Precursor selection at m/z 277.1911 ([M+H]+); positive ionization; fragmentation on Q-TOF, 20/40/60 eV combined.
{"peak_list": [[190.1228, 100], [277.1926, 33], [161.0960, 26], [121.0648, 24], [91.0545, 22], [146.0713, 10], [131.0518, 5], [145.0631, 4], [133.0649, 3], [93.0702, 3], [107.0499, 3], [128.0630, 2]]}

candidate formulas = C16H24N2O2 (+0.2 ppm), C9H24N8S (-2.3 ppm), C11H25ClN6 (+3.3 ppm), C13H25FN2O3 (-4.0 ppm), C14H29O3P (-5.8 ppm); 9 CHNOPSFCl formulas within 10 ppm
formula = C16H24N2O2
fragments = 190.1228 C12H16NO+; 161.0960 C11H13O+; 146.0713 C10H10O+; 121.0648 C8H9O+; 91.0545 C7H7+
smiles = CCNC(=O)CCN1CCC(c2ccccc2OC)C1
